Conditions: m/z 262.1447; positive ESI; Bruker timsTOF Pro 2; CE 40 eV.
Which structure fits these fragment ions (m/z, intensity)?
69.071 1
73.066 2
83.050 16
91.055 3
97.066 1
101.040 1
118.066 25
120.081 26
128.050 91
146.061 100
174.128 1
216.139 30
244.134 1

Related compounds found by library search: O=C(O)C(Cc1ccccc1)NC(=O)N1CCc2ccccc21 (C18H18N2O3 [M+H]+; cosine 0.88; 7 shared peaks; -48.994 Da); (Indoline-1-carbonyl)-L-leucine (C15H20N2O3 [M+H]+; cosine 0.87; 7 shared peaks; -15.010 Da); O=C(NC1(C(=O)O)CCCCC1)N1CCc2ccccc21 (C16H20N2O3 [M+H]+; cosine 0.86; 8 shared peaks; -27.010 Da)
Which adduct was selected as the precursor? [M+H]+
Neutral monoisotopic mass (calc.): 261.1365
Proposed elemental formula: C15H19NO3
Q: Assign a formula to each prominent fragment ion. 216.139 C14H18NO+, 146.061 C9H8NO+, 128.050 C9H6N+, 120.081 C8H10N+, 118.066 C8H8N+, 83.050 C5H7O+
Which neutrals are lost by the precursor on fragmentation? CH2O2 (formic acid (or H2O + CO)) to 216.139
Best-matching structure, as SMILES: CC(C)(CC(=O)O)CC(=O)N1CCc2ccccc21
Identify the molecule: 5-(2,3-dihydro-1H-indol-1-yl)-3,3-dimethyl-5-oxopentanoic acid
